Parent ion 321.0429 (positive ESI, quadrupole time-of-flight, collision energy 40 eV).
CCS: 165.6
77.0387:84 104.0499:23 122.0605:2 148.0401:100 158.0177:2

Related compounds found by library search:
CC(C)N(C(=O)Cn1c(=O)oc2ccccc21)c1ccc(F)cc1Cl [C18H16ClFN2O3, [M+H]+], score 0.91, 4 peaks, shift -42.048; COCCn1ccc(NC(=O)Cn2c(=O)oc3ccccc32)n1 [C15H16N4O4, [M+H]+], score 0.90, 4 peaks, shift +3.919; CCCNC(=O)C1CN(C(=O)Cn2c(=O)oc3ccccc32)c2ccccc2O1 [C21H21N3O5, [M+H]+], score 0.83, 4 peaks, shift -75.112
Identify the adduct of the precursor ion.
[M+H]+
What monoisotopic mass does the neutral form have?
320.0364
Formula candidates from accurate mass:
C15H10ClFN2O3 (-2.4 ppm), C9H13F4N2O2PS (-4.8 ppm), C12H11ClF2N2O4 (-6.0 ppm); 92 CHNOPSFCl formulas within 10 ppm
Neutral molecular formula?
C15H10ClFN2O3
Substructure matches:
amide; benzene ring; aryl fluoride; aryl chloride
2D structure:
n1(CC(=O)Nc2ccc(Cl)cc2F)c(=O)oc2ccccc21
